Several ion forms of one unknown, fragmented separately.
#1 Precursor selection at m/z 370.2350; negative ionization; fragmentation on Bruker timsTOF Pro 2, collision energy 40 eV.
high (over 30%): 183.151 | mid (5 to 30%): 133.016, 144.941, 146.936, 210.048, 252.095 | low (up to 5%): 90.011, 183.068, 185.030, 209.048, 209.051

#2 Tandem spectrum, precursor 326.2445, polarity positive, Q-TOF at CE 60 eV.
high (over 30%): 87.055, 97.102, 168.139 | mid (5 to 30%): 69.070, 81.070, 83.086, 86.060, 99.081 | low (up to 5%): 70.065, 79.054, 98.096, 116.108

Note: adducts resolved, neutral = 325.2368 from 370.2350 as [M+HCOO]-, 325.2372 from 326.2445 as [M+H]+.
formula: C17H31N3O3
fragments: from the [M+HCOO]- precursor, 183.151 C10H19N2O-
smiles: CC(NC(=O)NCCNC(=O)CC1CCCCC1)C1CCCO1
